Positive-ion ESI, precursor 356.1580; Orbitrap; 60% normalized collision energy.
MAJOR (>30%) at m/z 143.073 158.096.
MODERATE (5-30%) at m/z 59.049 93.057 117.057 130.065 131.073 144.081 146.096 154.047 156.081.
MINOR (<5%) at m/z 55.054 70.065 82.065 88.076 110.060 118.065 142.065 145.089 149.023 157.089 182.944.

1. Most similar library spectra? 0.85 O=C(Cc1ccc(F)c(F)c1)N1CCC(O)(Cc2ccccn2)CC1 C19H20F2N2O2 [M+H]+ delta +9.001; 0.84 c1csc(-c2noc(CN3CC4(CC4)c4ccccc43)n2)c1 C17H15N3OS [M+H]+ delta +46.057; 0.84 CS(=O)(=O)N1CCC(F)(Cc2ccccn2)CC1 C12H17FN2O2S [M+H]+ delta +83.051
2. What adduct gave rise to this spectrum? [M+H-H2O]+
3. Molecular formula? C17H22F3N3O3
4. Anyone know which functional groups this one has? amide; alcohol; pyridine; piperidine; trifluoromethyl
5. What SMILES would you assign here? CC(C)(NC(=O)C(F)(F)F)C(=O)N1CCC(O)(Cc2ccccn2)CC1
